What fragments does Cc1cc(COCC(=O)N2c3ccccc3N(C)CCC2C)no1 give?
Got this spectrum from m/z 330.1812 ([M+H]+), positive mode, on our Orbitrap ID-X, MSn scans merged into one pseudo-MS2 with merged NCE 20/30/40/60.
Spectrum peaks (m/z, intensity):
productMz = 114.055, intensity = 100
productMz = 126.055, intensity = 65
productMz = 330.181, intensity = 63
productMz = 43.018, intensity = 48
productMz = 175.123, intensity = 44
productMz = 217.134, intensity = 40
productMz = 154.050, intensity = 39
productMz = 147.092, intensity = 23
productMz = 133.076, intensity = 18
productMz = 96.044, intensity = 10
productMz = 145.076, intensity = 10
productMz = 156.065, intensity = 9
